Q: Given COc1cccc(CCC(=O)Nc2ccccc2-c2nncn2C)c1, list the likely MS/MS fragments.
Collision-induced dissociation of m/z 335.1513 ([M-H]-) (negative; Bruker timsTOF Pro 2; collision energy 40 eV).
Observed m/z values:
S (> 30 %): 156.056 159.067 173.085
M (5–30 %): 102.035 158.061
W (≤ 5 %): 117.045 171.057 183.065 335.148
